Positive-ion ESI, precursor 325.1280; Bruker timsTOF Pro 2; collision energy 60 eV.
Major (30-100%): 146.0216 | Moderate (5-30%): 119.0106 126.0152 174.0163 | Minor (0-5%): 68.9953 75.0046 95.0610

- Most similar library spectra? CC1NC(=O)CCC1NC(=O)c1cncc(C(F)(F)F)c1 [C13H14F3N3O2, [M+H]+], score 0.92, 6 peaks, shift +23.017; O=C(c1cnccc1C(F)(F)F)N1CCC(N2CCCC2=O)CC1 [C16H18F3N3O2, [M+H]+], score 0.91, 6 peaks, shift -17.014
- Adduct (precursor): [M+H]+
- Based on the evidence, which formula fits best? C15H15F3N4O
- In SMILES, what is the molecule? C1CN(C(=O)c2cnccc2C(F)(F)F)CCC1c1ccn[nH]1
